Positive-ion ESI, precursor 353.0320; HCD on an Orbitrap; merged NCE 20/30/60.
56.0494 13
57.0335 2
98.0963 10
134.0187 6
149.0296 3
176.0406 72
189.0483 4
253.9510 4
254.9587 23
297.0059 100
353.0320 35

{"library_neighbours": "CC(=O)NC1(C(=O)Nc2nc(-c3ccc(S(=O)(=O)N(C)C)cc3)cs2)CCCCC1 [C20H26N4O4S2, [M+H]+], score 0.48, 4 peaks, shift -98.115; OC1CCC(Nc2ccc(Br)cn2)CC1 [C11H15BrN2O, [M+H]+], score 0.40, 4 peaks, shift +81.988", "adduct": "[M+H]+", "neutral_mass": "352.0245", "formula": "C15H17BrN2OS", "groups": "amide, benzene ring, thiazole, aryl bromide", "smiles": "CCCN(C(=O)CC)c1nc(-c2cccc(Br)c2)cs1"}
